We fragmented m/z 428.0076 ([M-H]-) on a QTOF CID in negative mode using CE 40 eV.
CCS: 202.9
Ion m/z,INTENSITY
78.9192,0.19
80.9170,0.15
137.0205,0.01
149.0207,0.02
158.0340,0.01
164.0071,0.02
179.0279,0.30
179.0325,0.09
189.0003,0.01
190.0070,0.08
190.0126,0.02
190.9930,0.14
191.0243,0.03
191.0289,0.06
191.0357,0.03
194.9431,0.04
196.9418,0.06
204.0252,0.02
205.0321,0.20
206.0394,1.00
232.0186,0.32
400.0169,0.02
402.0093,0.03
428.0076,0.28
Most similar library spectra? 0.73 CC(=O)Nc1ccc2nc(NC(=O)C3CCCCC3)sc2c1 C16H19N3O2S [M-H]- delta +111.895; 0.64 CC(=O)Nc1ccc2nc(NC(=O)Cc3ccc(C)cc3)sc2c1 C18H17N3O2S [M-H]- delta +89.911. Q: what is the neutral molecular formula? C19H16BrN3O2S. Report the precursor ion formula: C19H15BrN3O2S-. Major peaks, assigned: 232.0186 C10H6N3O2S-; 206.0394 C9H8N3OS-; 191.0289 C9H7N2OS-; 179.0279 C8H7N2OS-; 78.9192 Br-. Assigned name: 1-(4-bromophenyl)-N-(6-acetamido-1,3-benzothiazol-2-yl)cyclopropane-1-carboxamide. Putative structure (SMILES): CC(=O)Nc1ccc2nc(NC(=O)C3(c4ccc(Br)cc4)CC3)sc2c1.
